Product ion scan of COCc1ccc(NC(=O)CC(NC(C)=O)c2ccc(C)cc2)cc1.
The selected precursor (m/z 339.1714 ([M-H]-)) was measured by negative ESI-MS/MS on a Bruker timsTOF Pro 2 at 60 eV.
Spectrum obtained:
(102.0339 7) = C7H4N-, (103.0436 18) = C7H5N-, (104.0510 89) = C7H6N-, (106.0668 100) = C7H8N-
